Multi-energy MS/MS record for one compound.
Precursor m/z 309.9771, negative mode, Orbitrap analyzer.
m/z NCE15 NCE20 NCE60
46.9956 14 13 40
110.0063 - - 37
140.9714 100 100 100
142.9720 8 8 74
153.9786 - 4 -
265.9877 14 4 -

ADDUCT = [M-H]-
FRAGMENTS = 265.9877 C12H9ClNS2-; 142.9720 C6H4ClS-; 140.9714 C5H3NS2-; 110.0063 C5H4NS-; 46.9956 CH3S-
FORMULA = C13H10ClNO2S2
NAME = ({2-[(4-chlorophenyl)sulfanyl]-3-pyridinyl}sulfanyl)acetic acid
SMILES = O=C(O)CSc1cccnc1Sc1ccc(Cl)cc1
